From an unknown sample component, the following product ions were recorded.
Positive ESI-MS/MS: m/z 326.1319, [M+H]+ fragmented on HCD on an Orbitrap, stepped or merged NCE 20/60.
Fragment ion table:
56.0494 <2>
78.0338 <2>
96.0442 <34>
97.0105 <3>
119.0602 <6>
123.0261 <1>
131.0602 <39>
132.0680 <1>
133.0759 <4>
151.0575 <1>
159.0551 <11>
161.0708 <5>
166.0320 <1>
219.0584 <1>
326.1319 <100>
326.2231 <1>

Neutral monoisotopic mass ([M+H]+): 326.1319 - 1.0073 = 325.1246 Da
Searched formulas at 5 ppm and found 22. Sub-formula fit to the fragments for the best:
C10H15N9O4 -0.2 ppm, 97%
C8H17F2N9OS +0.4 ppm, 65%
C18H19N3OS -0.8 ppm, 100%
C15H17F2N3O3 +2.5 ppm, 94%
C15H20FN3O2S -4.3 ppm, 100%
Equal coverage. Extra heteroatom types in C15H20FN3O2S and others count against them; C18H19N3OS stands (-0.8 ppm, RDBE 11).
Fragment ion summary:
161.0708 C9H9N2O+, loss of C9H11NS
159.0551 C9H7N2O+, loss of C9H13NS
131.0602 C8H7N2+, loss of C10H13NOS
119.0602 C7H7N2+, loss of C11H13NOS
96.0442 C5H6NO+, loss of C13H14N2S
Matched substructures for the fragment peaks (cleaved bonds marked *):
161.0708 *C(=O)c1c(C)nc2ccccn12
159.0551 *C(=O)c1c(C)nc2ccccn12
131.0602 *c1c(C)nc2ccccn12
119.0602 *c1nc2ccccn2c1*
Annotation: Cc1nc2ccccn2c1C(=O)N1CCC(c2cccs2)CC1, C18H19N3OS
